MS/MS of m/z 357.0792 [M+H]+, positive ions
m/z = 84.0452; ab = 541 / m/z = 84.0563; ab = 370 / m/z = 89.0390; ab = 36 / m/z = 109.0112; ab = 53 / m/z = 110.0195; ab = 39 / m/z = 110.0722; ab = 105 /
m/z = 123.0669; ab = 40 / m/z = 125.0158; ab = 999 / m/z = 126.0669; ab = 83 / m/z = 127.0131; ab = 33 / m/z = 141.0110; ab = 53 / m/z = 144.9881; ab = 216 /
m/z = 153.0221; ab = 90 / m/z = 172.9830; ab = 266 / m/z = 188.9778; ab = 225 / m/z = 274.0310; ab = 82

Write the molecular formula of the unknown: C14H17ClN4O3S. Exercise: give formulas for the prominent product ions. 188.9778 C7H6ClO2S+; 172.9830 C7H6ClOS+; 125.0158 C7H6Cl+; 84.0563 C3H6N3+; 84.0452 C4H6NO+. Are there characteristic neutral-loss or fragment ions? 125.0158 = chlorobenzyl. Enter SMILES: Cc1cccc(Cl)c1S(=O)(=O)N1CCOCC1c1ncnn1C. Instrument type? Bruker timsTOF Pro 2. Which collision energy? 40 eV. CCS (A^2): 170.7.
